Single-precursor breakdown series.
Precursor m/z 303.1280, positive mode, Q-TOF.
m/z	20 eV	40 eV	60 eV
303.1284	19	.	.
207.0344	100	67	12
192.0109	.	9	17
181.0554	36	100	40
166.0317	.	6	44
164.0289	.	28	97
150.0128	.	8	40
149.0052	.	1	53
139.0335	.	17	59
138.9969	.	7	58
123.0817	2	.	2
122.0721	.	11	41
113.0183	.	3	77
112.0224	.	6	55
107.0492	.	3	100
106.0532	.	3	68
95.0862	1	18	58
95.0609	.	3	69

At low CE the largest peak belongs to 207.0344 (C8H7N4OS+); by high CE, 107.0492 (C7H7O+) is largest.
Name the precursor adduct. [M+H]+. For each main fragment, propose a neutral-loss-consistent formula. 207.0344 C8H7N4OS+; 192.0109 C7H4N4OS+; 181.0554 C7H9N4S+; 164.0289 C7H6N3S+; 150.0128 C6H4N3S+; 139.0335 C6H7N2S+; 138.9969 C5H3N2OS+; 113.0183 C4H5N2S+. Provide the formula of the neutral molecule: C15H18N4OS. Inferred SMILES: Cn1cc(-c2csc(NC(=O)CC3=CCCCC3)n2)cn1.
